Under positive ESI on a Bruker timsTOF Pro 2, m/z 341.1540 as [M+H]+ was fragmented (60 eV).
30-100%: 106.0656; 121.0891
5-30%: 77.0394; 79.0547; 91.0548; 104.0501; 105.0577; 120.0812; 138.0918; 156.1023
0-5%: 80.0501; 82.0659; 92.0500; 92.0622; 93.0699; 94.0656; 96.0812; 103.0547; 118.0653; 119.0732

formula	C16H24N2O4S
diagnostic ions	77.0394 = phenyl
smiles	CN(C)c1cccc(S(=O)(=O)N2CCC(CCC(=O)O)CC2)c1
name	3-{1-[3-(dimethylamino)benzenesulfonyl]piperidin-4-yl}propanoic acid
